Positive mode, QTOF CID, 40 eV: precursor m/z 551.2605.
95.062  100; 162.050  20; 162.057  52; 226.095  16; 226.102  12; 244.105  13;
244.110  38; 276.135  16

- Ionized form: [2M+H]+
- Molecular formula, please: C14H17N3O3
- What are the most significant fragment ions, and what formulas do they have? 276.135 C14H18N3O3+, 162.057 C9H8NO2+, 95.062 C5H7N2+
- Groups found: carboxylic acid, methoxy, aniline nitrogen, benzene ring, pyrazole
- Predicted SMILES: COCc1cc(NCc2c[nH]nc2C)cc(C(=O)O)c1
- So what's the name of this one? 3-(methoxymethyl)-5-{[(3-methyl-1H-pyrazol-4-yl)methyl]amino}benzoic acid
